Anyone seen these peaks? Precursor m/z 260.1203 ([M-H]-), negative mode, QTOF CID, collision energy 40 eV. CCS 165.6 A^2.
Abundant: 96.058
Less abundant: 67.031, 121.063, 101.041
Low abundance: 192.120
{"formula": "C14H16FN3O", "fragments": "67.031 C3H3N2-", "smiles": "CCC(C(=O)NCc1ncc[nH]1)c1ccc(F)cc1"}
